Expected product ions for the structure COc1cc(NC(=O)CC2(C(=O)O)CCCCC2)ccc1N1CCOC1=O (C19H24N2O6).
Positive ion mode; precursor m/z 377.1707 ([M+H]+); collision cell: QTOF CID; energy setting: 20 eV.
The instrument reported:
abundant	209.0927 [C10H13N2O3+]; 331.1659 [C18H23N2O4+]; 359.1606 [C19H23N2O5+]
low abundance	141.0913 [C8H13O2+]; 235.0719 [C11H11N2O4+]; 362.1493 [C18H22N2O6+]; 377.1718 [C19H25N2O6+]
CCS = 186.9
